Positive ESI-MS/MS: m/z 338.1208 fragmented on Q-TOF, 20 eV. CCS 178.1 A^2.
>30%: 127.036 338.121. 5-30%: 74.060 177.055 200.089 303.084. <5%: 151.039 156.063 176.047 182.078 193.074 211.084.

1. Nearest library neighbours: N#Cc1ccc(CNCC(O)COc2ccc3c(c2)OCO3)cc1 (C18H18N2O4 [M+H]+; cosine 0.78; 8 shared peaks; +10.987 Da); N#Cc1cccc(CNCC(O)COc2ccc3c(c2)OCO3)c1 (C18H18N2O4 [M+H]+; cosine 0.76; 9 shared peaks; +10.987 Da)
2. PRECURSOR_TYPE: [M+H]+
3. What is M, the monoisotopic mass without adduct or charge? 337.1126
4. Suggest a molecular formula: C17H17F2NO4
5. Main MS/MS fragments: 200.089 C10H12F2NO+, 177.055 C10H9O3+, 127.036 C7H5F2+
6. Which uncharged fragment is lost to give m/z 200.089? C7H6O3
7. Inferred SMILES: OC(CNCc1ccc(F)c(F)c1)COc1ccc2c(c1)OCO2
